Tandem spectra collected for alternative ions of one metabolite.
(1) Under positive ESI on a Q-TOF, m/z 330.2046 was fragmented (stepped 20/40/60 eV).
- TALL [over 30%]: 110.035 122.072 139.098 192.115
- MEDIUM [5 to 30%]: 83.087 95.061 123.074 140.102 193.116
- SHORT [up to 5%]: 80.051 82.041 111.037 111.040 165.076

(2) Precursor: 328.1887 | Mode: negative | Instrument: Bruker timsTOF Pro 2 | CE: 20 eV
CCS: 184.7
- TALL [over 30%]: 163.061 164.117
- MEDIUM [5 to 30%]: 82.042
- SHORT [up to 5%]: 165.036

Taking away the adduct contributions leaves 329.1973 from 330.2046 as [M+H]+; 329.1960 from 328.1887 as [M-H]-.
- Which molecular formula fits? C16H23N7O
- Which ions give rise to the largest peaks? from the [M+H]+ precursor, 192.115 C10H14N3O+, 139.098 C6H11N4+, 122.072 C6H8N3+, 110.035 C4H4N3O+, 83.087 C6H11+
- Please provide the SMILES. O=C(NCCNc1ncccn1)Nc1ccnn1C1CCCCC1
